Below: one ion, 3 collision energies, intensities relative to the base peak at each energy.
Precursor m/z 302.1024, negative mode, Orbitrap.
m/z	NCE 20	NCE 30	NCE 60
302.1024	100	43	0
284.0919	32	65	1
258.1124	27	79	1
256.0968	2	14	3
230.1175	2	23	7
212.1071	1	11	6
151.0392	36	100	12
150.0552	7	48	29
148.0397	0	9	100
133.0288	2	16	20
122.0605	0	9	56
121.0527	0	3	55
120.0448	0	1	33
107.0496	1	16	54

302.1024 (C16H16NO5-) dominates at low energy and 148.0397 (C8H6NO2-) at high energy.
Question: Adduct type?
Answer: [M-H]-
Question: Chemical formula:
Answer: C16H17NO5
Question: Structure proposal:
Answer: Cc1cc2c(cc1NC(=O)C1CC=CCC1C(=O)O)OCO2
Question: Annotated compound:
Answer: 6-[(6-methyl-1,3-benzodioxol-5-yl)carbamoyl]cyclohex-3-ene-1-carboxylic acid
